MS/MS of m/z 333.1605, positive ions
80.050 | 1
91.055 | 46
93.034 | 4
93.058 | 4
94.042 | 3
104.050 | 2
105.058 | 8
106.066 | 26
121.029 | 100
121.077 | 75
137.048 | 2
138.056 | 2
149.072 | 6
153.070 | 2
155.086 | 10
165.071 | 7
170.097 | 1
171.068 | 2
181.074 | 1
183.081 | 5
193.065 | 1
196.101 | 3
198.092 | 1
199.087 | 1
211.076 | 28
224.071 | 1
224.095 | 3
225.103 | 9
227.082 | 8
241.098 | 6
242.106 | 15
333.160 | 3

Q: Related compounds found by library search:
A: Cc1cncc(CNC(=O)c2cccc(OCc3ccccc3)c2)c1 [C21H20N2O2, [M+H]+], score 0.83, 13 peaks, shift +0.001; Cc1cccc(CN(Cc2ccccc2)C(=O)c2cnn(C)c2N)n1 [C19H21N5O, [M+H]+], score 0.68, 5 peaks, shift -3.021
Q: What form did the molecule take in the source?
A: [M+H]+
Q: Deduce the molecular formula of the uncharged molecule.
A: C21H20N2O2
Q: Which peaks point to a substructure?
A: 91.055 = benzyl/tropylium
Q: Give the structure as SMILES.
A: CC(NC(=O)c1cccc(OCc2ccccc2)c1)c1cccnc1
Q: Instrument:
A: Bruker timsTOF Pro 2
Q: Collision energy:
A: 40 eV
Q: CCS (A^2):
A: 186.5
